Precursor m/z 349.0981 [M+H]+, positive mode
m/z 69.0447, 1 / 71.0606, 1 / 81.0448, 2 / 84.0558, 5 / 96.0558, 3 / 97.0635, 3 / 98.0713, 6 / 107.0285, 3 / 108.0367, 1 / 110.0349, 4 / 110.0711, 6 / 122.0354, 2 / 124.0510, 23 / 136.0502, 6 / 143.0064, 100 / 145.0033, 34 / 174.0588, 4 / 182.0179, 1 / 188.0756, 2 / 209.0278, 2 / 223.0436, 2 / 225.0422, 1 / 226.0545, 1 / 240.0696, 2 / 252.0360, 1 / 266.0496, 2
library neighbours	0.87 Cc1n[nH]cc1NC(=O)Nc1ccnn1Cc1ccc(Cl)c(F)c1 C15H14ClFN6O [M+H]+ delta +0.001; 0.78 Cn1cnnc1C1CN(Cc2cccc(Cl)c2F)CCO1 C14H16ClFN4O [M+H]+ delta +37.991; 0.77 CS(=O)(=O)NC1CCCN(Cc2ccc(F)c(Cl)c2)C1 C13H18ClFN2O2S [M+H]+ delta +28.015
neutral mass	348.0902
formula	C15H14ClFN6O
fragments	174.0588 C10H7FN2+; 143.0064 C7H5ClF+; 124.0510 C5H6N3O+; 110.0349 C4H4N3O+; 98.0713 C4H8N3+; 84.0558 C3H6N3+
smiles	Cn1cc(NC(=O)Nc2ccnn2Cc2ccc(Cl)c(F)c2)cn1
instrument	Bruker timsTOF Pro 2
collision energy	40 eV
ccs	180.0
